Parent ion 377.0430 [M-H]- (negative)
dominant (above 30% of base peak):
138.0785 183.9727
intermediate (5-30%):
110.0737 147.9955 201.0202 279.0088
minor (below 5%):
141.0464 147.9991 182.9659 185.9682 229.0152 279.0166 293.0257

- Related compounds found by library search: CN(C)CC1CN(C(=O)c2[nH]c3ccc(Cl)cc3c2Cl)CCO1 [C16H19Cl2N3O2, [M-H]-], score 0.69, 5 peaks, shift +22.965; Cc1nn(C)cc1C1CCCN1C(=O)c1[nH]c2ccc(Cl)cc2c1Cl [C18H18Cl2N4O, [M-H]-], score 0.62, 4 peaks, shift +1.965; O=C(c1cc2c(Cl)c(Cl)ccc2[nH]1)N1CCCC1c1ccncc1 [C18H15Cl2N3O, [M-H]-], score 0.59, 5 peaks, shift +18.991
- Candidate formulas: C19H14Cl2F2N2 (+0.2 ppm), C14H12Cl2N8O (-2.2 ppm), C19H19ClO2S2 (-3.2 ppm), C22H15ClO2S (+5.7 ppm); 199 CHNOPSFCl formulas within 10 ppm
- From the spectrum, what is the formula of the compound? C14H12Cl2N8O
- Fragment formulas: 138.0785 C5H8N5-, 110.0737 C5H8N3-
- SMILES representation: O=C(c1cnnn1-c1cccc(Cl)c1Cl)N1CCCC1c1nnn[nH]1
- Which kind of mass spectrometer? Bruker timsTOF Pro 2
- CE: 40 eV
- CCS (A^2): 178.9
